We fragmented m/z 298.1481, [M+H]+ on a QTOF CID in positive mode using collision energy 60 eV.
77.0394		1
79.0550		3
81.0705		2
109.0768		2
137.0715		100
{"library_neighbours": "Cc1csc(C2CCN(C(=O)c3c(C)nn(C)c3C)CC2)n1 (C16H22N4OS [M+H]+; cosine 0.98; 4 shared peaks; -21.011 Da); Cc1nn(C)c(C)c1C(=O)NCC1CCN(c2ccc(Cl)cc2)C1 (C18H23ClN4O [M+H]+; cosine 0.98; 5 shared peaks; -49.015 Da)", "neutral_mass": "297.1401", "formula": "C13H17F2N5O", "smiles": "Cc1nn(C)c(C)c1C(=O)N(C)Cc1nccn1C(F)F"}
